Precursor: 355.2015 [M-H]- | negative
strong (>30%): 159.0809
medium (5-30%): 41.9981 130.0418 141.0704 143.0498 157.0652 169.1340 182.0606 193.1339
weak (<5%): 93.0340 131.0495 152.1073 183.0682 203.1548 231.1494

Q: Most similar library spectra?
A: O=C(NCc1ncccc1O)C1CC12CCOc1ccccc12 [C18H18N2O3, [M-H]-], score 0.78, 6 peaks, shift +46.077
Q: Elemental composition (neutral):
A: C21H28N2O3
Q: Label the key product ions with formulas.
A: 169.1340 C9H17N2O-; 159.0809 C11H11O-; 41.9981 CNO-
Q: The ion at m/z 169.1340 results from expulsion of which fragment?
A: C12H10O2
Q: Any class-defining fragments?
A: 41.9981 = cyanate
Q: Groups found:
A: amide, benzene ring
Q: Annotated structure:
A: c12ccccc1OCCC21CC1C(=O)NC1(C(N)=O)CCC(C)(C)CC1
Q: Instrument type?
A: Orbitrap ID-X
Q: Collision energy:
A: NCE 60%
